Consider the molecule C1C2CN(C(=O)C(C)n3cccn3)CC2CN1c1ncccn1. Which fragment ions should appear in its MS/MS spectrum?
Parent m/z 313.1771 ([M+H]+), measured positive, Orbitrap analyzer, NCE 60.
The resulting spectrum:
m/z 95.0602   100 (C5H7N2+) / 72.0806   33 (C4H10N+) / 122.0711   30 (C6H8N3+) / 44.0494   19 (C2H6N+) / 191.1291   16 (C10H15N4+) / 146.0711   11 (C8H8N3+) / 68.0493   7 (C4H6N+) / 160.0869   6 (C9H10N3+)
